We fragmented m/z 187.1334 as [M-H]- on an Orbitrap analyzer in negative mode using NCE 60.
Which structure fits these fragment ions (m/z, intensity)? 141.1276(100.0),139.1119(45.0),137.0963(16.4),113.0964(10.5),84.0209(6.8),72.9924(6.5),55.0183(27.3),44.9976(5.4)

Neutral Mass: 188.1412
Formula: C10H20O3
Class: Organic acids and derivatives > Hydroxy acids and derivatives
Smiles: CCCCCCCCC(O)C(=O)O
Name: hydroxydecanoic acid
